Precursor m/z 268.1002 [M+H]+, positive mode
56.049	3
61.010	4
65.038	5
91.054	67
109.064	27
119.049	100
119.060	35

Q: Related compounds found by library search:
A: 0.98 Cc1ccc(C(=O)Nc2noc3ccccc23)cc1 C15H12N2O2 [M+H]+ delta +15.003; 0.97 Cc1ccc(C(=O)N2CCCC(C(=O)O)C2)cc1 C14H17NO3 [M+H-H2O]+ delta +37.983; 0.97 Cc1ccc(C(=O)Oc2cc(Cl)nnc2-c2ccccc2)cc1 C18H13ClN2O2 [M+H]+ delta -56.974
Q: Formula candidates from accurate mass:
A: C13H17NO3S (0.0 ppm), C11H11F2N5O (-0.9 ppm), C14H10FN5 (+3.4 ppm), C7H18N5O2PS (+3.9 ppm), C10H18FNO4S (-4.2 ppm); 9 CHNOPSFCl formulas within 5 ppm
Q: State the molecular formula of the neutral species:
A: C13H17NO3S
Q: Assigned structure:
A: CSCCC(NC(=O)c1ccc(C)cc1)C(=O)O
Q: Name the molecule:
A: methyl-N-(4-methylbenzoyl)homocysteine
Q: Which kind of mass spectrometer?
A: Orbitrap ID-X
Q: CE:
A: NCE 60%
